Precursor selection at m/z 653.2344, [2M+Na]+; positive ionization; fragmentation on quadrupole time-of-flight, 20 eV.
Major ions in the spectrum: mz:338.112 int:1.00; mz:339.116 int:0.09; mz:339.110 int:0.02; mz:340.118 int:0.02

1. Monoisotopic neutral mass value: 315.1219
2. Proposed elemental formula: C16H17N3O4
3. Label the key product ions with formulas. 338.112 C16H17N3NaO4+
